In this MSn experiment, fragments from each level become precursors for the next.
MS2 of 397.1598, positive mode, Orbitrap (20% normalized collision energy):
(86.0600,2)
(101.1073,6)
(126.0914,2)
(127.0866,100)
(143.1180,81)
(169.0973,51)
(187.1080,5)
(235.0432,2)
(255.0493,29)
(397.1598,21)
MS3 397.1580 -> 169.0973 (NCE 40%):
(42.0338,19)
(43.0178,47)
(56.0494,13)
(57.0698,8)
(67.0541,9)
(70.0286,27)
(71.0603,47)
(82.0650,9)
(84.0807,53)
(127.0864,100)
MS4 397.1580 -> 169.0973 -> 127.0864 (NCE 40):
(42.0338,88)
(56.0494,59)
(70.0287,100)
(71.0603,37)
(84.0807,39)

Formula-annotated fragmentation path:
C17H20F3N6O2+ -(C9H7F3N4)-> C8H13N2O2+ -(C2H2O)-> C6H11N2O+
1. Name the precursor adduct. [M+H]+
2. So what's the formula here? C17H19F3N6O2
3. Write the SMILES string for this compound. c1(C(F)(F)F)cccnc1-n1ccc(NC(=O)N2CCN(C(C)=O)CC2C)n1
